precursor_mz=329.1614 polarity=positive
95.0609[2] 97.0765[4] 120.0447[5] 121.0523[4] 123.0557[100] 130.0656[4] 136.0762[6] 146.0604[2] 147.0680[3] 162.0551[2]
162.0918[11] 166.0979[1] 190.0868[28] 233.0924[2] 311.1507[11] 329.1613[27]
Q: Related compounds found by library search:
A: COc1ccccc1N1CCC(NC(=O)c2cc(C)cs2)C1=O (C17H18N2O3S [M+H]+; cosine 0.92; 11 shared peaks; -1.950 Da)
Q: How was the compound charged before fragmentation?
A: [M+H]+
Q: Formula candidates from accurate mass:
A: C17H20N4O3 (+1.8 ppm), C13H24F3N2O2P (+4.2 ppm), C13H28O7S (-4.4 ppm); 45 CHNOPSFCl formulas within 10 ppm
Q: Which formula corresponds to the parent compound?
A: C17H20N4O3
Q: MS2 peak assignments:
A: 311.1507 C17H19N4O2+; 190.0868 C11H12NO2+; 162.0918 C10H12NO+; 136.0762 C8H10NO+; 123.0557 C6H7N2O+
Q: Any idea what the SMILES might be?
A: COc1ccccc1N1CCC(NC(=O)c2c(C)cnn2C)C1=O
Q: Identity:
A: N-[1-(2-methoxyphenyl)-2-oxopyrrolidin-3-yl]-1,4-dimethyl-1H-pyrazole-5-carboxamide
Q: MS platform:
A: Bruker timsTOF Pro 2
Q: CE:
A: stepped 20/40/60 eV
Q: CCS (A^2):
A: 179.4
